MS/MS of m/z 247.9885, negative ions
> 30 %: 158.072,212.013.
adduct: [M+Cl]-
formula: C9H8ClNO3
fragments: 212.013 C9H7ClNO3-
groups: carboxylic acid, amide, benzene ring, aryl chloride
smiles: CC(=O)Nc1ccc(C(=O)O)c(Cl)c1
instrument: Orbitrap ID-X
collision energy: NCE 15/20/60 merged
